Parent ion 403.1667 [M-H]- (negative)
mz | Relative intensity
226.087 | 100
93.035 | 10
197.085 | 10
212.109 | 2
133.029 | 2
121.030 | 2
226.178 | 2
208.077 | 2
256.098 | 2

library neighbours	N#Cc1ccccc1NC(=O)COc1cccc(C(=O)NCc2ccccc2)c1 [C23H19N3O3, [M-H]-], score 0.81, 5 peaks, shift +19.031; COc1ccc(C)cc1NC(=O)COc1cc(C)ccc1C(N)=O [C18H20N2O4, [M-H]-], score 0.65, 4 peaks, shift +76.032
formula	C24H24N2O4
rdbe	14
smiles	COc1ccc(C)cc1NC(=O)COc1ccccc1C(=O)NCc1ccccc1
instrument	Bruker timsTOF Pro 2
collision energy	40 eV
ccs	197.5
